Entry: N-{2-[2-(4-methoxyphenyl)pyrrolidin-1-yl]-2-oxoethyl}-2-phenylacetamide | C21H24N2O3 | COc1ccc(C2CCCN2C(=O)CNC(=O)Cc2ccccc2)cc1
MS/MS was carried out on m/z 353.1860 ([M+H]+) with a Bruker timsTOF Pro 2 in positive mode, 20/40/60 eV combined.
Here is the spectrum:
MAJOR (>30%): 161.0962 / 178.1236 / 353.1865. MODERATE (5-30%): 128.0642 / 119.0504. MINOR (<5%): 85.1005 / 131.0697 / 203.1310 / 211.1220.
CCS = 261.9
